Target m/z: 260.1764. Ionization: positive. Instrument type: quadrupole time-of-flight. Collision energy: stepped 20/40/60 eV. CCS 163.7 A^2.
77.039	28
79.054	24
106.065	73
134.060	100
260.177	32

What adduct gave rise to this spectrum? [M+H]+. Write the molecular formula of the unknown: C15H21N3O. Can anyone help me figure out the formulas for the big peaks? 134.060 C8H8NO+; 106.065 C7H8N+; 79.054 C6H7+; 77.039 C6H5+. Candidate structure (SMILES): Cc1ccc(C(=O)N(C2CC2)C2CCNC2)c(C)n1.
